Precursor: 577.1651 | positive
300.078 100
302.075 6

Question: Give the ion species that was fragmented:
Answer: [2M+Na]+
Question: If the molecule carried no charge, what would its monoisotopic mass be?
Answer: 277.0885
Question: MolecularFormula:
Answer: C13H15N3O2S
Question: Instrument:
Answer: Bruker timsTOF Pro 2
Question: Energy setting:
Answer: stepped 20/40/60 eV
Question: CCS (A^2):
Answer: 224.8
